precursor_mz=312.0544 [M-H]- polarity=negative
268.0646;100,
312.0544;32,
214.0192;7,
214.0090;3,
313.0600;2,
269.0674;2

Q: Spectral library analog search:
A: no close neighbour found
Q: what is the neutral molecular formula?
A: C13H15NO6S
Q: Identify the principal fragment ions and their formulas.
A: 268.0646 C12H14NO4S-; 214.0192 C8H8NO4S-
Q: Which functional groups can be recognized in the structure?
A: carboxylic acid; sulfonamide; benzene ring; pyrrolidine
Q: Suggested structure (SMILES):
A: O=C(O)C1CCN(S(=O)(=O)c2ccc3c(c2)OCCO3)C1
Q: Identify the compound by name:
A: 1-(2,3-dihydro-1,4-benzodioxine-6-sulfonyl)pyrrolidine-3-carboxylic acid
Q: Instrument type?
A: Bruker timsTOF Pro 2
Q: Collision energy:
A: 20 eV
Q: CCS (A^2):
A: 171.4
